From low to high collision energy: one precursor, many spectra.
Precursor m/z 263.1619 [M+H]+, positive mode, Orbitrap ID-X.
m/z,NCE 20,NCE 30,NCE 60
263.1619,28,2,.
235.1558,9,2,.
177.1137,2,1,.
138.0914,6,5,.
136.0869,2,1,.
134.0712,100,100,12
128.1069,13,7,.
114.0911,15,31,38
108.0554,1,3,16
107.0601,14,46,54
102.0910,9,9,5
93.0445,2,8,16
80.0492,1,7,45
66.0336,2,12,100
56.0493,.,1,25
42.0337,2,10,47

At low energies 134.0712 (C7H8N3+) dominates the spectrum; 66.0336 (C4H4N+) does so at high energies.
{"fragments": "134.0712 C7H8N3+, 114.0911 C6H12NO+, 108.0554 C5H6N3+, 80.0492 C5H6N+, 66.0336 C4H4N+, 56.0493 C3H6N+, 42.0337 C2H4N+", "formula": "C12H18N6O", "smiles": "CC1COCCN1Cc1cn(-c2cnn(C)c2)nn1"}
